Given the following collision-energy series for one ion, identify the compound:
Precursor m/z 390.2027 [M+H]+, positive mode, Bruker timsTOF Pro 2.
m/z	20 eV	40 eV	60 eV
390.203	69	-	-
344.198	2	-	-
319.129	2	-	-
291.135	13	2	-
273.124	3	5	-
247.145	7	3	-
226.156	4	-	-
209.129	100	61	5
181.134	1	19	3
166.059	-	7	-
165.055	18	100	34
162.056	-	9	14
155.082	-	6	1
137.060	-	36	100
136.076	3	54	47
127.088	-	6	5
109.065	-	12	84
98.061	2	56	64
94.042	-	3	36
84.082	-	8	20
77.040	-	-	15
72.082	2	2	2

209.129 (C11H17N2O2+) dominates at low energy and 137.060 (C8H9O2+) at high energy.
1. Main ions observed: 291.135 C15H19N2O4+; 209.129 C11H17N2O2+; 181.134 C10H17N2O+; 165.055 C9H9O3+; 162.056 C9H8NO2+; 137.060 C8H9O2+; 136.076 C8H10NO+; 109.065 C7H9O+
2. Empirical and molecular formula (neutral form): C20H27N3O5
3. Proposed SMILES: COc1ccc(C(NC(=O)C2CCCN(C(=O)N3CCCC3)C2)C(=O)O)cc1
